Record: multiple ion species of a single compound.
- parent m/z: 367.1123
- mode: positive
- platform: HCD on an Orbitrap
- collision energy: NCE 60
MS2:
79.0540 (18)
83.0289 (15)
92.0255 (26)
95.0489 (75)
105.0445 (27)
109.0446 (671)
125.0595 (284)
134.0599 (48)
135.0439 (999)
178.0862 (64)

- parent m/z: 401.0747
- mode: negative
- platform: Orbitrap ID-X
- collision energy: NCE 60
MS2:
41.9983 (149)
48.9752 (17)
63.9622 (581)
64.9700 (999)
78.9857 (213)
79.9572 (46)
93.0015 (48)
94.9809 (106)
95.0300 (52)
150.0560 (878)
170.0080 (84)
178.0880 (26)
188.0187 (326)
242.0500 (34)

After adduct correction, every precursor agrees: 366.1050 from 367.1123 as [M+H]+, 366.1053 from 401.0747 as [M+Cl]-.
1. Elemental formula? C17H19FN2O4S
2. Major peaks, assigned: from the [M+H]+ precursor, 178.0862 C10H12NO2+, 135.0439 C8H7O2+, 134.0599 C8H8NO+, 109.0446 C7H6F+, 95.0489 C6H7O+
3. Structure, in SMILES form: COc1cccc(C(=O)NCCS(=O)(=O)NCc2ccc(F)cc2)c1
